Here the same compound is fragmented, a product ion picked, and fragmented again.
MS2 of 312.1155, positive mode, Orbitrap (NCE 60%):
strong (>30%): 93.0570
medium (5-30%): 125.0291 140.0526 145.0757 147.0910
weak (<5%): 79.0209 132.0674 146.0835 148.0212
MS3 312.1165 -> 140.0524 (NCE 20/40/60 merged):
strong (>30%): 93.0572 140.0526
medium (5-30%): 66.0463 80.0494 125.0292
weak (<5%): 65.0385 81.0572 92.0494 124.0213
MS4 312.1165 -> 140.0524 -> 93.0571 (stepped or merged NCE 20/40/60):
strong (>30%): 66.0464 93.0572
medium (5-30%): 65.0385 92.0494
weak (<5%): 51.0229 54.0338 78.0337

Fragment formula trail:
C17H18N3OS+ -(C10H8N2O)-> C7H10NS+ -(CH3S)-> C6H7N+
What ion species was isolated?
[M+H]+
Molecular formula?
C17H17N3OS
Give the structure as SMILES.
c1ccc2c(NC(=O)Nc3ccccc3SC)cn(C)c2c1
